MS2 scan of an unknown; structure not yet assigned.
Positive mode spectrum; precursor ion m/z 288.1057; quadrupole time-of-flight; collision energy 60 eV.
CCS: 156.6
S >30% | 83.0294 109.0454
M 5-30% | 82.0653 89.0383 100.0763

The [M+H]+ assignment implies a neutral mass of 288.1057 - 1.0073 = 287.0984 Da.
Mass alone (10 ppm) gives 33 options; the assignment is C13H18FNO3S, error -2.5 ppm, RDBE 5.
Annotated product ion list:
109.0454 C7H6F+, loss of C6H13NO3S; fluorobenzyl
100.0763 C5H10NO+, loss of C8H9FO2S
89.0383 C7H5+, loss of C6H14FNO3S
82.0653 C5H8N+, loss of C8H11FO3S
Answer: C13H18FNO3S, c1(F)ccc(S(=O)(=O)N2CCC(O)CC2C)c(C)c1
